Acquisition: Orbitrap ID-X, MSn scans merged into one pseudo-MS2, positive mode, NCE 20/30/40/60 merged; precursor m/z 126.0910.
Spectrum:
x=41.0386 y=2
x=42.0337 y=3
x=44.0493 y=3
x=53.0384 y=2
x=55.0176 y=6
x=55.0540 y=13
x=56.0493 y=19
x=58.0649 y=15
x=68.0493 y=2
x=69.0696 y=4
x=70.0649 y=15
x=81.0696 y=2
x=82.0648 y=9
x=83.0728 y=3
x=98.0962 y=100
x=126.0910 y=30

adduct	[M+H-H2O]+
formula	C7H13NO2
smiles	C(=O)(O)C1CCCNC1C
name	2-Methylpiperidine-3-carboxylic acid
